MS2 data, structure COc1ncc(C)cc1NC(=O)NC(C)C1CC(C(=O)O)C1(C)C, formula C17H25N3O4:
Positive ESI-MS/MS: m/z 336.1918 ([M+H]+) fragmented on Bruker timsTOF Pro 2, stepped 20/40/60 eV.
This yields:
above 30% of base peak | 124.064	139.087	150.043	165.067	336.192
5-30% | 95.061	96.069	105.046	109.102	182.093
below 5% | 79.042	94.053	106.053	133.041	137.072	172.134
